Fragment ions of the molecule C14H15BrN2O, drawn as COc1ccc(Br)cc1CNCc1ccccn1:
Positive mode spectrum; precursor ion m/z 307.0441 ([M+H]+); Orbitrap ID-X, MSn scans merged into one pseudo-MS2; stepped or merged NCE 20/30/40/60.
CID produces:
high [30-100%]:
198.9754 / 168.9648 / 90.0463 / 89.0385
mid [5-30%]:
307.0441 / 196.9709 / 186.9754 / 170.9804 / 120.0569 / 92.0620 / 91.0541 / 63.0228
low [0-5%]:
184.9598 / 119.0491 / 65.0385 / 64.0306 / 62.0150 / 51.0229
